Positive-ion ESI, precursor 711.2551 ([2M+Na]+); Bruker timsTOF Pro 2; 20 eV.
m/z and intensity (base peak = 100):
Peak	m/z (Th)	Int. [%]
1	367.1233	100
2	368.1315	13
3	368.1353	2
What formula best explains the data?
C19H18F2N2O2
